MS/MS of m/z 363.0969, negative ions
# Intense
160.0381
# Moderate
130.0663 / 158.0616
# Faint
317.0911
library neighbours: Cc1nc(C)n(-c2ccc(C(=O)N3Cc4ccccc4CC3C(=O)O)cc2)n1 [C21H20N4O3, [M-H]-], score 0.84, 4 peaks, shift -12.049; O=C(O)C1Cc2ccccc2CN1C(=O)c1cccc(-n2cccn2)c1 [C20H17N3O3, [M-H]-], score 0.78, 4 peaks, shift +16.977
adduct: [M-H]-
formula: C18H15F3N2O3
fragments: 160.0381 C7H5F3N-, 158.0616 C10H8NO-, 130.0663 C9H8N-
smiles: Cc1nc(C(F)(F)F)ccc1C(=O)N1Cc2ccccc2CC1C(=O)O
instrument: Bruker timsTOF Pro 2
collision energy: 40 eV
ccs: 183.5
